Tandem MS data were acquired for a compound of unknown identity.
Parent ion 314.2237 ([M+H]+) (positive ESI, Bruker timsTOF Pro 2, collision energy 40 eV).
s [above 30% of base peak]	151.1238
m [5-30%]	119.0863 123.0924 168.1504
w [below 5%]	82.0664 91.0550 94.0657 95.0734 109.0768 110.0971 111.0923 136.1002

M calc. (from [M+H]+): 314.2237 - 1.0073 = 313.2164 Da
Against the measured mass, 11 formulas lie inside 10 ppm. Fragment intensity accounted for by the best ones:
C16H28FN3O2 -0.4 ppm, 99%
C17H32NO2P -2.1 ppm, 14%
C19H27N3O +3.2 ppm, 99%
C16H31N3OS -7.5 ppm, 99%
C12H24FN9 +8.2 ppm, 99%
Fragments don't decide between C19H27N3O and C12H24FN9 here. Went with C19H27N3O (+3.2 ppm, RDBE 8).
How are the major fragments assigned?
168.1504 C9H18N3+, loss of C10H10O
151.1238 C9H15N2+, loss of C10H13NO
123.0924 C7H11N2+, loss of C12H17NO
119.0863 C9H11+, loss of C10H17N3O
109.0768 C6H9N2+, loss of C13H19NO
Formula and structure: C19H27N3O; Cc1ccc(C)c(CC(=O)NC(C)Cc2c(C)nn(C)c2C)c1
